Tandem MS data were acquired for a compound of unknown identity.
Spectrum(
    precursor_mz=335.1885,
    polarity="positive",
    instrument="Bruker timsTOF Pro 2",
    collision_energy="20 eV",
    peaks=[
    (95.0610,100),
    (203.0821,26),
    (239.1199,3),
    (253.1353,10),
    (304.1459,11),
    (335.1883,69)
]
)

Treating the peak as [M+H]+ leaves a neutral of 335.1885 - 1.0073 = 334.1812 Da.
Mass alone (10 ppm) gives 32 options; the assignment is C17H23FN4O2, error +2.2 ppm, RDBE 8.
Which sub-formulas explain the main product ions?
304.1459 C16H19FN3O2+, loss of methylamine (CH5N)
253.1353 C13H18FN2O2+, loss of C4H6N2
203.0821 C11H11N2O2+, loss of C6H13FN2
Likely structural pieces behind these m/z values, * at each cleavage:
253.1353 *CN1CC(F)CC1CN(C)C(=O)c1coc(C)c1
Assigned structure CN(CC1CC(F)CN1Cc1cnn(C)c1)C(=O)c1coc(C)c1; molecular formula C17H23FN4O2.
